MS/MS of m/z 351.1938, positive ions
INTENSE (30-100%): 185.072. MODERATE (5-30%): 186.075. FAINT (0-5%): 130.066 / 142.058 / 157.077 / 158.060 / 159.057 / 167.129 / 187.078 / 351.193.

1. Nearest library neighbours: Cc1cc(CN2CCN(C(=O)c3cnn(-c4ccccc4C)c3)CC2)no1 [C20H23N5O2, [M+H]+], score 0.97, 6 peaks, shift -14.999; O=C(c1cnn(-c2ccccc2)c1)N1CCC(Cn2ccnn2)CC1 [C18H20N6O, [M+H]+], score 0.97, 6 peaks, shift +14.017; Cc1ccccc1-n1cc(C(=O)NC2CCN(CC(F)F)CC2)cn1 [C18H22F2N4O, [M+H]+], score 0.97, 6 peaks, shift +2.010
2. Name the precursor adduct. [M+H]+
3. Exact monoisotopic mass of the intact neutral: 350.1855
4. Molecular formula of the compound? C19H22N6O
5. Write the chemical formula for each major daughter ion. 185.072 C11H9N2O+
6. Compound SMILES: Cc1ccccc1-n1cc(C(=O)N2CCn3c(nnc3C(C)C)C2)cn1
7. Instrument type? Bruker timsTOF Pro 2
8. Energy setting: 40 eV
9. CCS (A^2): 194.1
